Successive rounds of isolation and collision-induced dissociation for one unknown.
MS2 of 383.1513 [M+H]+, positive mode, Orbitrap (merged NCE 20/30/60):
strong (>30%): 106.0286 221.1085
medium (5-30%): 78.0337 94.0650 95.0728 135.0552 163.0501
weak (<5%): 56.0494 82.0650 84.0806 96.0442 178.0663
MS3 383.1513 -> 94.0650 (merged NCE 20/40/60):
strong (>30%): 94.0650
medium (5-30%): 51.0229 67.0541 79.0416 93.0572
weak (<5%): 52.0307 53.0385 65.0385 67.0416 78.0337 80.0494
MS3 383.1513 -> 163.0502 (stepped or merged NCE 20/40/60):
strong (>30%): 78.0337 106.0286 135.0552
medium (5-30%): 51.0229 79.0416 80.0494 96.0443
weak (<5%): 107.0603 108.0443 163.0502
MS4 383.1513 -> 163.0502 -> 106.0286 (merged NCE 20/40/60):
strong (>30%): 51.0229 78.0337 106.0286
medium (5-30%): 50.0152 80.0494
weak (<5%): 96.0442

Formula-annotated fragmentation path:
C20H20FN4O3+ -(C14H12FN3O3)-> C6H8N+
C20H20FN4O3+ -(C12H13FN2O)-> C8H7N2O2+ -(C2H3NO)-> C6H4NO+
formula	C20H19FN4O3
smiles	O=C(NCC(=O)N1CCC(c2noc3cc(F)ccc23)CC1)c1cccnc1
